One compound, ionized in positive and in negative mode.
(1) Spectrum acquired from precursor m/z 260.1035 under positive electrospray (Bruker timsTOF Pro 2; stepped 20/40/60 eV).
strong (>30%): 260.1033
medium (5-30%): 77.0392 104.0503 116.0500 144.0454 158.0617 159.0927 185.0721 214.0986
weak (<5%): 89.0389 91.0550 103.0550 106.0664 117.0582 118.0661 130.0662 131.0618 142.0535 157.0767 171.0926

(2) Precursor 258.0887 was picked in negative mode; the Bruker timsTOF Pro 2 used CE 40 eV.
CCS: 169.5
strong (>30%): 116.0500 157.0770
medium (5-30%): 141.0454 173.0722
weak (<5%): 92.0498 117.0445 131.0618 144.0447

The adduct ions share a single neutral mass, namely 259.0962 from 260.1035 as [M+H]+, 259.0960 from 258.0887 as [M-H]-.
Q: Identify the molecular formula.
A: C13H13N3O3
Q: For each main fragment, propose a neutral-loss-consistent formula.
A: from the [M-H]- precursor, 173.0722 C10H9N2O-, 157.0770 C10H9N2-, 141.0454 C9H5N2-
Q: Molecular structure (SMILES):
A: c1ccccc1-n1cc(C(=O)NCC(=O)O)c(C)n1
